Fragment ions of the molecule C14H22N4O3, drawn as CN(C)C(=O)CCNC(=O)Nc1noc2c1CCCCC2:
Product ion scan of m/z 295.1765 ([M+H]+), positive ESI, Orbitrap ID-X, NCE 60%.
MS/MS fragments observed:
100.075 = 999 <C5H10NO+>; 72.044 = 415 <C3H6NO+>; 179.082 = 248 <C9H11N2O2+>; 46.065 = 221 <C2H8N+>; 81.070 = 155; 91.054 = 132; 55.018 = 126 <C3H3O+>; 67.054 = 98 <C5H7+>
